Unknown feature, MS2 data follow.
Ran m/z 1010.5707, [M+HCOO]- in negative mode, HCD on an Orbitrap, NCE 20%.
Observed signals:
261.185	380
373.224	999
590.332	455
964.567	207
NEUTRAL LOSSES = CH2O2 (formic acid from the adduct) to 964.567
FORMULA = C52H79N5O12
SMILES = COC1CC2CCC(C)C(O)(O2)C(=O)C(=O)N2CCCCC2C(=O)OC(C(C)CC2CCC(n3cnnn3)C(OC)C2)CC(=O)C(C)C=C(C)C(O)C(OC)C(=O)C(C)CC(C)C=CC=CC=C1C
NAME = Zotarolimus
